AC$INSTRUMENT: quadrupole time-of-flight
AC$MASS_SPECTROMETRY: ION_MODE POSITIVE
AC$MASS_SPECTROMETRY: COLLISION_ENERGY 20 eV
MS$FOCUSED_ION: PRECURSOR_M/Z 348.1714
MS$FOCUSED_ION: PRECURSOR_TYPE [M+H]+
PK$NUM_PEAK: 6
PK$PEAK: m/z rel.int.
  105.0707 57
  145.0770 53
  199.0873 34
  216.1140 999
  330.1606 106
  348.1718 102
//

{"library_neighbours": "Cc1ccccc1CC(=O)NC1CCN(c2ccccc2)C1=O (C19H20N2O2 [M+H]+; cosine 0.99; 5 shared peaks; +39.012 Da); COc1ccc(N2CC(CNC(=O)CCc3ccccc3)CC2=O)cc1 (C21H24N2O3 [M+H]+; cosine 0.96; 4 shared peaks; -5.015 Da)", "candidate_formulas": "C14H26F4NO2P (+1.1 ppm), C21H21N3O2 (+2.2 ppm), C10H23F2N5O6 (+7.2 ppm), C13H28F2NO5P (-9.2 ppm); 52 CHNOPSFCl formulas within 10 ppm", "formula": "C21H21N3O2", "fragments": "330.1606 C21H20N3O+, 216.1140 C12H14N3O+, 199.0873 C12H11N2O+, 145.0770 C9H9N2+, 105.0707 C8H9+", "rdbe": "13", "smiles": "Cc1ccccc1CC(=O)NC1CCN(Cc2ccc(C#N)cc2)C1=O", "name": "N-{1-[(4-cyanophenyl)methyl]-2-oxopyrrolidin-3-yl}-2-(2-methylphenyl)acetamide"}
